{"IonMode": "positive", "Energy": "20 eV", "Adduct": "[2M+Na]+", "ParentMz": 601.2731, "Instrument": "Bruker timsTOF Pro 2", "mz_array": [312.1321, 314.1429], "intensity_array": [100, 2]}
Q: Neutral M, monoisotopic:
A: 289.1426
Q: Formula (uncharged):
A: C15H19N3O3
Q: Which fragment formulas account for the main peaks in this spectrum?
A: 312.1321 C15H19N3NaO3+
